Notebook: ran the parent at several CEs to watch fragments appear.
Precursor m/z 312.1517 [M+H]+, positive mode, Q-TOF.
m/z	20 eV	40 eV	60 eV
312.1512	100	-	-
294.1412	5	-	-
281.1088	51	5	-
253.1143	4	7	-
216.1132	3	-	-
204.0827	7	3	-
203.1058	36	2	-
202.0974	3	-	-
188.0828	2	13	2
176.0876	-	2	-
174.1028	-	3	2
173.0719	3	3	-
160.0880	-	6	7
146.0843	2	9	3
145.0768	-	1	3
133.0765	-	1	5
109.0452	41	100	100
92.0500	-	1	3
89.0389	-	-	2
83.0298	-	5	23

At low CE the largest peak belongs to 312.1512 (C18H19FN3O+); by high CE, 109.0452 (C7H6F+) is largest.
{"fragments": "281.1088 C17H14FN2O+, 203.1058 C11H13N3O+, 188.0828 C10H10N3O+, 109.0452 C7H6F+", "formula": "C18H18FN3O", "smiles": "Cc1ccc2nc(CN(C)Cc3ccc(F)cc3)cc(=O)n2c1"}
